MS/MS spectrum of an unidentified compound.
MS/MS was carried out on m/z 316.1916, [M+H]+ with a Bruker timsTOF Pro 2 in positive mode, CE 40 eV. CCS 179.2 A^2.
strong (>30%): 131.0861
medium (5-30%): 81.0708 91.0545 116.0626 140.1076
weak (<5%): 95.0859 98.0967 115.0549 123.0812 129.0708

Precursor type [M+H]+; M(neutral) = 316.1916 - 1.0073 = 315.1843 Da.
A 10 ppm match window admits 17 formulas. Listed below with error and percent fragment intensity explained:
C12H25N7OS +0.6 ppm, 95%
C19H25NO3 +2.8 ppm, 100%
C13H26N5O2P +6.1 ppm, 95%
C12H22FN7O2 +7.7 ppm, 95%
C14H23F2N5O -8.7 ppm, 95%
Fragment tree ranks C19H25NO3 first (+2.8 ppm, RDBE 8).
Sub-formulas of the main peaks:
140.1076 C8H14NO+, loss of C11H12O2
131.0861 C10H11+, loss of C9H15NO3
116.0626 C9H8+, loss of C10H18NO3
91.0545 C7H7+, loss of C12H19NO3; benzyl/tropylium
81.0708 C6H9+, loss of C13H17NO3
Likely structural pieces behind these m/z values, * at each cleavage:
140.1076 *NC(=O)CC1CCC(*)CC1
131.0861 *C1CCc2ccc(C)cc21
116.0626 *c1ccc2c(c1)C(*)CC2
91.0545 *c1ccc(C)cc1*
The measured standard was 4-{[(6-methyl-2,3-dihydro-1H-inden-1-yl)carbamoyl]methyl}cyclohexane-1-carboxylic acid (C19H25NO3), SMILES C1CC(CC(=O)NC2CCc3ccc(C)cc32)CCC1C(=O)O.
